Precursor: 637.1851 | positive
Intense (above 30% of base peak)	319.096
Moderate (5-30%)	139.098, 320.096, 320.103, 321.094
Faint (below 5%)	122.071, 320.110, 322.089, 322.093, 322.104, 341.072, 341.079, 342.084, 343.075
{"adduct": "[2M+H]+", "neutral_mass": "318.0884", "formula": "C15H15ClN4O2", "fragments": "139.098 C6H11N4+; 122.071 C6H8N3+", "groups": "amide, benzene ring, aryl chloride", "name": "5-chloro-N-({5H,6H,7H-pyrrolo[2,1-c][1,2,4]triazol-3-yl}methyl)-2,3-dihydro-1-benzofuran-2-carboxamide", "smiles": "O=C(NCc1nnc2n1CCC2)C1Cc2cc(Cl)ccc2O1", "instrument": "Bruker timsTOF Pro 2", "collision_energy": "40 eV", "ccs": "232.4"}
